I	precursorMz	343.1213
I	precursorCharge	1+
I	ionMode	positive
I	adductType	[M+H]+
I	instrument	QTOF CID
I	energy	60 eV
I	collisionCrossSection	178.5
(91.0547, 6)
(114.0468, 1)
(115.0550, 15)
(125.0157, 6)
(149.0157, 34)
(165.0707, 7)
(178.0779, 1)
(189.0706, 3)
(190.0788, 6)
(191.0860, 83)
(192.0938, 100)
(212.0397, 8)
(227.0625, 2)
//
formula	C19H19ClN2O2
smiles	CC(=O)NCC(=O)N1Cc2cc(Cl)ccc2CC1c1ccccc1
